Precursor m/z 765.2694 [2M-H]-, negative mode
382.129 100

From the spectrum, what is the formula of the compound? C21H21NO6. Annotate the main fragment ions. 382.129 C21H20NO6-. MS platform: Bruker timsTOF Pro 2. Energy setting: 20 eV. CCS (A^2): 272.4.
